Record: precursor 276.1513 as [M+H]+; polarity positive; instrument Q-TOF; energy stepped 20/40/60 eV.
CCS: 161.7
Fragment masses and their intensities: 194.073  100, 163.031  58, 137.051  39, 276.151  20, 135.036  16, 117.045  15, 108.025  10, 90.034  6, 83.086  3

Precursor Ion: C15H19FN3O+
Formula: C15H18FN3O
Rdbe: 8
Smiles: CN(C(=O)c1ccc2[nH]cnc2c1F)C1(C)CCCC1
